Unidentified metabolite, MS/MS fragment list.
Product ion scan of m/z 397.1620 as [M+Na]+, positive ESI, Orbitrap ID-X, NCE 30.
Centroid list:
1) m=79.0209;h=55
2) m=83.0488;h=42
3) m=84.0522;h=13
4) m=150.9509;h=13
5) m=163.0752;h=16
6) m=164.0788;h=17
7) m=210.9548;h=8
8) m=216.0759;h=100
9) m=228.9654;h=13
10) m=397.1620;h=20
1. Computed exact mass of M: 374.1729
2. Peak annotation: 216.0759 C11H13NaO3+; 163.0752 C10H11O2+; 83.0488 C5H7O+
3. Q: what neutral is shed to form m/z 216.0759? C10H13O3
4. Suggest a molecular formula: C21H26O6
5. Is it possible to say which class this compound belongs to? Lignans, neolignans and related compounds
6. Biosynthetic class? Shikimates and Phenylpropanoids / Lignans
7. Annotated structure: C=CCc1cc(OC)c(OC(C)C(O)c2ccc(O)c(OC)c2)c(OC)c1
8. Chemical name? Myrislignan
9. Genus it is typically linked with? Myristica
